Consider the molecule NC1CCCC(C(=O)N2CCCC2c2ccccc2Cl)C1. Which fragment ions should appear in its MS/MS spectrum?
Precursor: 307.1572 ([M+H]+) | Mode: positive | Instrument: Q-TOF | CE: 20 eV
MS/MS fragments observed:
126.0922 / 6; 165.0474 / 11; 182.0737 / 100; 290.1317 / 11; 307.1578 / 68
